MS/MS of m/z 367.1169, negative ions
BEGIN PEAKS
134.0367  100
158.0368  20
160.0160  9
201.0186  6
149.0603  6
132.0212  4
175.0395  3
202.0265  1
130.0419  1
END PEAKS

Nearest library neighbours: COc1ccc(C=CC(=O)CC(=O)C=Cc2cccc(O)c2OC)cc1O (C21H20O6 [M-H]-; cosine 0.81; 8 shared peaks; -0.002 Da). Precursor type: [M-H]-. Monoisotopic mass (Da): 368.1260. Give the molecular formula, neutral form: C21H20O6. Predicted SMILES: COc1cc(C=CC(=O)CC(=O)C=Cc2ccc(O)c(OC)c2)ccc1O. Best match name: curcumin. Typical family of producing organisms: Zingiberaceae. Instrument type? Orbitrap ID-X. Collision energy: NCE 60.
